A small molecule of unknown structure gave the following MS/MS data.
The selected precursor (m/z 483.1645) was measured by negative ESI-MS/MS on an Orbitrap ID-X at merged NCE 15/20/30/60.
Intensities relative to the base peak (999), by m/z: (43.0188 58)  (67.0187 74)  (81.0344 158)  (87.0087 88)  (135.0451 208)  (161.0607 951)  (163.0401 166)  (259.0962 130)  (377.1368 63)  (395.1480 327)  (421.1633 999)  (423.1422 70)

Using [M-H]-, the arithmetic 483.1645 + 1.0073 gives 484.1718 Da for M.
Entry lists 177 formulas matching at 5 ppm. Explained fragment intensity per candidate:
C19H25FN6O8 0.0 ppm, 100%
C23H20N10O3 -0.4 ppm, 100%
C26H28O9 -3.2 ppm, 100%
Parsimony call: C26H28O9 (-3.2 ppm, RDBE 13) beats C23H20N10O3, which covers the fragments equally but needs more heteroatom kinds.
Breaking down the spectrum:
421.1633 C25H25O6-, loss of CH2O3
395.1480 C23H23O6-, loss of C3H4O3
259.0962 C15H15O4-, loss of C11H12O5
163.0401 C9H7O3-, loss of C17H20O6
161.0607 C10H9O2-, loss of C16H18O7
135.0451 C8H7O2-, loss of C18H20O7
87.0087 C3H3O3-, loss of C23H24O6
81.0344 C5H5O-, loss of C21H22O8
67.0187 C4H3O-, loss of C22H24O8
Observed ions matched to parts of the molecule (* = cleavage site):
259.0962 *C1CCC2(C)C(c3ccoc3)OC(=O)C3OC32C1(*)C
81.0344 *C(*)c1ccoc1
67.0187 *c1ccoc1
Thus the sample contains Limonin diosphenol (C26H28O9), drawn as C12=C(O)C(=O)C3(C)C(CCC4(C)C(c5ccoc5)OC(=O)C5OC543)C13COC(=O)CC3OC2(C)C.
Be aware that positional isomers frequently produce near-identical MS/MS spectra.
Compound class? Steroids and steroid derivatives / Steroid lactones
